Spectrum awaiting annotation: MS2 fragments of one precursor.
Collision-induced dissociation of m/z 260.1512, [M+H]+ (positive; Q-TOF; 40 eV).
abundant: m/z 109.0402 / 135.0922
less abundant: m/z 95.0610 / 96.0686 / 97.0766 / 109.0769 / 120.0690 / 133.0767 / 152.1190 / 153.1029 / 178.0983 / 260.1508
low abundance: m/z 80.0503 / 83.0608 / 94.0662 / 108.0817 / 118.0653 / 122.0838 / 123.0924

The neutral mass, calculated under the [M+H]+ assumption, is 260.1512 - 1.0073 = 259.1439 Da.
8 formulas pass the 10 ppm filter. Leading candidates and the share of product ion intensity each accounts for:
C10H18FN5O2 -2.0 ppm, 85%
C13H17N5O +2.4 ppm, 100%
C11H22N3O2P -4.0 ppm, 85%
C7H19F2N5O3 -6.5 ppm, 33%
The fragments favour C13H17N5O (+2.4 ppm; RDBE 8).
Which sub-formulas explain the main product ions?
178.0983 C9H12N3O+, loss of C4H6N2
152.1190 C8H14N3+, loss of C5H4N2O
135.0922 C8H11N2+, loss of C5H7N3O
109.0769 C6H9N2+, loss of C7H9N3O
109.0402 C5H5N2O+, loss of C8H13N3
We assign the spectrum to 3-methyl-N-{2-methyl-5H,6H,7H,8H-imidazo[1,2-a]pyridin-6-yl}-1H-pyrazole-5-carboxamide, formula C13H17N5O, SMILES n12cc(C)nc1CCC(NC(=O)c1cc(C)n[nH]1)C2.
